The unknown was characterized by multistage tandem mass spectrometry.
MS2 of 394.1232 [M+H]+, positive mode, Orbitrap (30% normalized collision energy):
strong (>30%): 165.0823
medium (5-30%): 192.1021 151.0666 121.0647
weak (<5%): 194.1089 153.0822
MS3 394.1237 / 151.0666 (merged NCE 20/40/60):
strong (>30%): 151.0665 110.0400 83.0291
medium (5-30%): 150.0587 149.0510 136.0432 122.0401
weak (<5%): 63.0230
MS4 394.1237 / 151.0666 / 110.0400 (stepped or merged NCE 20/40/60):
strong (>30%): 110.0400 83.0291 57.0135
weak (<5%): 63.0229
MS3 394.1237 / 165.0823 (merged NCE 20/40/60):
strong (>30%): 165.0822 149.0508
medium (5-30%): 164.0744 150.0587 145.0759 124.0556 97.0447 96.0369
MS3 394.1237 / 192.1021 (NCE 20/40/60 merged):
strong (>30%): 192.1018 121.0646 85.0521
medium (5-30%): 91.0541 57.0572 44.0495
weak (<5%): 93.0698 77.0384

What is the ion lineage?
C18H21FN3O4S+, minus C10H13NO4S gives C8H8FN2+, minus C2H3N gives C6H5FN+
C18H21FN3O4S+, minus C9H11NO4S gives C9H10FN2+
C18H21FN3O4S+, minus C7H7FN2O2S gives C11H14NO2+
formula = C18H20FN3O4S
smiles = Cc1cccc(OCC(=O)NCCN2c3cc(F)ccc3N(C)S2(=O)=O)c1
